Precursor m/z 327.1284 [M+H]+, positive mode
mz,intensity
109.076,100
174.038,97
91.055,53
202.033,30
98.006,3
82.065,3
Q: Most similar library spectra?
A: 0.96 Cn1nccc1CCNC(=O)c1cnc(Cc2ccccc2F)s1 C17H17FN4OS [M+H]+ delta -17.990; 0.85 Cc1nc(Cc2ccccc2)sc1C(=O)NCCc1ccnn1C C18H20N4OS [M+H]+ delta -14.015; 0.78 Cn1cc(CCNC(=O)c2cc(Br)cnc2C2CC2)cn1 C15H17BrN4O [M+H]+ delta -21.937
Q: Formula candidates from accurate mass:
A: C14H16F6N2 (-2.0 ppm), C17H18N4OS (+3.0 ppm), C12H18F4N4S (+7.0 ppm), C19H19ClN2O (+7.8 ppm), C18H19N2O2P (+8.3 ppm); 54 CHNOPSFCl formulas within 10 ppm
Q: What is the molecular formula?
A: C17H18N4OS
Q: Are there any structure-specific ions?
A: 91.055 = benzyl/tropylium
Q: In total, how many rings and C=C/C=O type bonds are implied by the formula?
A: 11
Q: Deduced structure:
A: c1cnn(C)c1CCNC(=O)c1cnc(Cc2ccccc2)s1
Q: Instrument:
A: Bruker timsTOF Pro 2
Q: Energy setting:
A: 40 eV
Q: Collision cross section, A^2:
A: 183.4
